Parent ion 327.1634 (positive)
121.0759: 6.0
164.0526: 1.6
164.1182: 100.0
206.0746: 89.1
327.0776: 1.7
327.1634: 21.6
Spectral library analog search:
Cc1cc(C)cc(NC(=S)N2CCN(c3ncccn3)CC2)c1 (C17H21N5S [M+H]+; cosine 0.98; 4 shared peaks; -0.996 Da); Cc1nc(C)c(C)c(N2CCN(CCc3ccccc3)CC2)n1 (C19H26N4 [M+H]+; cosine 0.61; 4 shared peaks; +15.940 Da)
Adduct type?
[M+H]+
Formula:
C18H22N4S
Major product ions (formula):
206.0746 C10H12N3S+, 164.1182 C9H14N3+, 121.0759 C7H9N2+
RDB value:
10
Functional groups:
aniline nitrogen; benzene ring; pyridine; piperazine
Elucidated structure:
Cc1ccc(NC(=S)N2CCN(c3ccccn3)CC2)c(C)c1
Compound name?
N-(2,4-dimethylphenyl)-4-pyridin-2-ylpiperazine-1-carbothioamide
Instrument:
Orbitrap ID-X
Energy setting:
15% (normalized)
